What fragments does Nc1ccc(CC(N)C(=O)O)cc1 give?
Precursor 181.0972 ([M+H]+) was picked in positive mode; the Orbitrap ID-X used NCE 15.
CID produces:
118.065 44 C8H8N+
120.081 36 C8H10N+
122.060 507
135.092 133 C8H11N2+
164.071 999 C9H10NO2+
181.097 35 C9H13N2O2+
